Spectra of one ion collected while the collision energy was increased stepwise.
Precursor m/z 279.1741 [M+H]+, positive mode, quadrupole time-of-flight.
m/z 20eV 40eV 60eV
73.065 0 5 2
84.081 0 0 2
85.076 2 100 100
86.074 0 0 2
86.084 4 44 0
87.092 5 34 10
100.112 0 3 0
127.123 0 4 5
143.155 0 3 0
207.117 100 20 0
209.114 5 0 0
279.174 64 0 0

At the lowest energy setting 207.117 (C8H19N2O2S+) is the base peak; at the highest, 85.076 (C4H9N2+) is.
Formula	C12H26N2O3S
Smiles	CCCCS(=O)(=O)N1CCN(C(C)(C)CO)CC1
